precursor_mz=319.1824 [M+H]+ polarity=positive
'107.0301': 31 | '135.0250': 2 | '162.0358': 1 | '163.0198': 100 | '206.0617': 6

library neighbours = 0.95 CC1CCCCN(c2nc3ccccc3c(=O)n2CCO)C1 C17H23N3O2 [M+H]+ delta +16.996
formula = C18H23FN2O2
fragments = 206.0617 C11H9FNO2+; 163.0198 C9H4FO2+; 107.0301 C7H4F+
smiles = CCCN(CCN1CCCC1)C(=O)c1cc2cccc(F)c2o1
instrument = Bruker timsTOF Pro 2
collision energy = 60 eV
ccs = 177.4
